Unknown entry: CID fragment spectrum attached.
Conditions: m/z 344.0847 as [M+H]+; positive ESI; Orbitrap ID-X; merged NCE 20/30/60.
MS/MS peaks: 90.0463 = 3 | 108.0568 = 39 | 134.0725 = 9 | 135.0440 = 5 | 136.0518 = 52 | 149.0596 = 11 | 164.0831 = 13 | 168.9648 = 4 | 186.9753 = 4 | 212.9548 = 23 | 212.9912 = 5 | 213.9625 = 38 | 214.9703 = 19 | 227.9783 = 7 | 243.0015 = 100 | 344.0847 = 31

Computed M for [M+H]+: 344.0847 - 1.0073 = 343.0774
The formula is C15H22BrNO3 (-2.6 ppm, RDBE 5).
Which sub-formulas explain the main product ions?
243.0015 C10H12BrO2+, loss of C5H11NO
214.9703 C8H8BrO2+, loss of C7H15NO
213.9625 C8H7BrO2+, loss of C7H16NO
212.9548 C8H6BrO2+, loss of C7H17NO
164.0831 C10H12O2+, loss of C5H11BrNO
149.0596 C9H9O2+, loss of C6H14BrNO
134.0725 C9H10O+, loss of C6H13BrNO2
Conclusion: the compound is CCOc1c(CNCC2CCCO2)cc(Br)cc1OC, formula C15H22BrNO3.
